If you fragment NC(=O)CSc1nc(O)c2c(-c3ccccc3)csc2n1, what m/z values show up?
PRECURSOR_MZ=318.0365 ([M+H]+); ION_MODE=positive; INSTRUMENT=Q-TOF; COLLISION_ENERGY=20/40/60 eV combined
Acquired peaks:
(301.0112 724)
(273.0161 255)
(243.9898 122)
(214.0326 1000)
(196.0218 78)
(186.0379 150)
(186.0139 186)
(184.0224 102)
(180.0452 26)
(172.0216 62)
(170.0605 51)
(159.0265 69)
(158.0193 51)
(145.0118 60)
(140.0505 59)
(115.0550 154)
